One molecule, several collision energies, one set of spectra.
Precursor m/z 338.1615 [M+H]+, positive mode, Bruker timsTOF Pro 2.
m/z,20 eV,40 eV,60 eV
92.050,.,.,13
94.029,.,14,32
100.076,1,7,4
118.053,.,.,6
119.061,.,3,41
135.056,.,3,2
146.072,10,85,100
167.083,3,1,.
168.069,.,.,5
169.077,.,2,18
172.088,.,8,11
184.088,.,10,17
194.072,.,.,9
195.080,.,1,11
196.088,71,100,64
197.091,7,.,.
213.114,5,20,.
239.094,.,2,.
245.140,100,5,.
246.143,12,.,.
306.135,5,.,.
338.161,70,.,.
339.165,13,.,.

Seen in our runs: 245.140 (C13H17N4O+) tops the low-energy scan, 146.072 (C8H8N3+) tops the high-energy scan.
Q: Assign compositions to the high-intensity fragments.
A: 245.140 C13H17N4O+, 213.114 C12H13N4+, 196.088 C12H10N3+, 184.088 C11H10N3+, 172.088 C10H10N3+, 169.077 C11H9N2+, 146.072 C8H8N3+, 119.061 C7H7N2+
Q: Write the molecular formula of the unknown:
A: C18H19N5O2
Q: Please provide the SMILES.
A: COC1CC(c2nc(-c3cccnc3)c[nH]2)N(C(=O)c2ccc[nH]2)C1
